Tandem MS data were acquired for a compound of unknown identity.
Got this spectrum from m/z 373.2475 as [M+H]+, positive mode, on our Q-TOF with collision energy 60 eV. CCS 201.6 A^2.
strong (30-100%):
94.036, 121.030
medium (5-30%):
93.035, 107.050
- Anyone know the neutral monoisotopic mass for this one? 372.2413
- Precursor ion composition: C22H33N2O3+
- Peak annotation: 121.030 C7H5O2+; 107.050 C7H7O+; 93.035 C6H5O+
- Which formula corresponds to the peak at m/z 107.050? C7H7O+
- How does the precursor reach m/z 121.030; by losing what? C15H28N2O
- Which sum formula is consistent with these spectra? C22H32N2O3
- IHD? 8
- Identify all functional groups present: amide; primary amine; benzene ring; piperidine
- Putative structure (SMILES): C1CCCC1Oc1cccc(C(=O)N2CCC(C3CC(N)CCO3)CC2)c1
- Compound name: 2-{1-[3-(cyclopentyloxy)benzoyl]piperidin-4-yl}oxan-4-amine
